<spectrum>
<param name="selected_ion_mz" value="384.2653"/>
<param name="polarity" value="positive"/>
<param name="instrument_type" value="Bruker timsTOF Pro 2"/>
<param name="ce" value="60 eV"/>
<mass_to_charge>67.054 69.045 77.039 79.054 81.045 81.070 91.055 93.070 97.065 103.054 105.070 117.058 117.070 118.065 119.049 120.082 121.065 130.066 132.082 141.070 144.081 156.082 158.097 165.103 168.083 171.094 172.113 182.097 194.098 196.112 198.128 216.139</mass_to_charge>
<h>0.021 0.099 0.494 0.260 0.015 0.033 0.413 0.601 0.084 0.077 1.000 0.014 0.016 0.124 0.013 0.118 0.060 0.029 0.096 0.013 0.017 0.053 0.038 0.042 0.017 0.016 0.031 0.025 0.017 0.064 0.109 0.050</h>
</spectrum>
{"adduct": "[M+H]+", "neutral_mass": "383.2573", "formula": "C23H33N3O2", "rdbe": "9", "smiles": "OC1CC(Cn2cccn2)CC1NCc1ccccc1COC1CCCCC1"}
